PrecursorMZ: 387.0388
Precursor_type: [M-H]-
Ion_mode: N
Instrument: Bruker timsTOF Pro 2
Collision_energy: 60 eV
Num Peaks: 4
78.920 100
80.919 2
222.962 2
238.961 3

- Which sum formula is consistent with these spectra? C15H21BrN2O3S
- Fingerprint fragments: 78.920 = bromide
- What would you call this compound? 7-bromo-N-methyl-2-oxo-N-(pentan-3-yl)-1,2,3,4-tetrahydroquinoline-6-sulfonamide
- Structure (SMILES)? CCC(CC)N(C)S(=O)(=O)c1cc2c(cc1Br)NC(=O)CC2
